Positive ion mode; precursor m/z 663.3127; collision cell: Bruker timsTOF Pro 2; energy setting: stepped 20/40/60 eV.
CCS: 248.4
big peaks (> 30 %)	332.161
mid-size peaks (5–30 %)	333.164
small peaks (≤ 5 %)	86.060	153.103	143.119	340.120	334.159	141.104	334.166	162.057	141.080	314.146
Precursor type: [2M+H]+. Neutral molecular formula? C17H21N3O4. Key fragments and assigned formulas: 332.161 C17H22N3O4+. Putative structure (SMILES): c1(OCC(=O)N2CCN3CCOCC3C2)ccc(C#N)cc1OC. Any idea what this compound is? 3-methoxy-4-(2-{octahydropyrazino[2,1-c][1,4]oxazin-8-yl}-2-oxoethoxy)benzonitrile.
